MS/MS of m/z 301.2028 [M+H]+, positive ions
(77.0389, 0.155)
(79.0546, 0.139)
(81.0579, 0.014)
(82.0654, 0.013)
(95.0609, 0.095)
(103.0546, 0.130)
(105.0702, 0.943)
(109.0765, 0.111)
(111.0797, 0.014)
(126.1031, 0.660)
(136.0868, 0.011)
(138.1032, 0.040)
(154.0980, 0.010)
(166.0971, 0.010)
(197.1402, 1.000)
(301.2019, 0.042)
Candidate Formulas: C17H24N4O (+1.7 ppm), C15H29N2O2P (-3.8 ppm), C12H24F4N4 (+6.0 ppm), C10H21FN10 (+6.8 ppm); 11 CHNOPSFCl formulas within 10 ppm
Formula: C17H24N4O
Precursor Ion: C17H25N4O+
Fragments: 197.1402 C9H17N4O+, 126.1031 C6H12N3+, 105.0702 C8H9+
Diagnostic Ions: 77.0389 = phenyl
Smiles: Cc1nn(C)c(C)c1NC(=O)CN(C)C(C)c1ccccc1
Name: 2-[methyl(1-phenylethyl)amino]-N-(1,3,5-trimethyl-1H-pyrazol-4-yl)acetamide
Instrument: Bruker timsTOF Pro 2
Collision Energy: stepped 20/40/60 eV
Ccs: 172.5
